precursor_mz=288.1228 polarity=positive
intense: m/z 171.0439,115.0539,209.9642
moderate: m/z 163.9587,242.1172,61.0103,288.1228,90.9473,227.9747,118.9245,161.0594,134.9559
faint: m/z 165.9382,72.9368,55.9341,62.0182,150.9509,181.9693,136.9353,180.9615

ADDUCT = [M+H]+
FORMULA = C16H17NO4
FRAGMENTS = 242.1172 C15H16NO2+; 171.0439 C11H7O2+; 115.0539 C9H7+
SMILES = CC(C)C(NC(=O)c1cc2ccccc2cc1O)C(=O)O
INSTRUMENT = Orbitrap ID-X
COLLISION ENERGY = NCE 15/20/60 merged
